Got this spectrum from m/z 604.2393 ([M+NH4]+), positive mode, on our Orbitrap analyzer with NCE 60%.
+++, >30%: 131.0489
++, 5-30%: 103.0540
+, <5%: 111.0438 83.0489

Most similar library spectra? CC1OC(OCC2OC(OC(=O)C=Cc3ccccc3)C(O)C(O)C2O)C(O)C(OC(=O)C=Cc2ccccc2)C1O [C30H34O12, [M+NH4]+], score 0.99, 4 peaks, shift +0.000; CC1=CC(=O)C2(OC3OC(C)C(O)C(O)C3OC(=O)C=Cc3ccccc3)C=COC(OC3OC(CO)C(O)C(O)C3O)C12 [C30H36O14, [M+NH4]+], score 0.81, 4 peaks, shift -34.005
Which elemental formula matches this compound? C30H34O12
So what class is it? Cinnamic acid esters
SMILES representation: CC1OC(OCC2OC(OC(=O)C=Cc3ccccc3)C(O)C(O)C2O)C(OC(=O)C=Cc2ccccc2)C(O)C1O
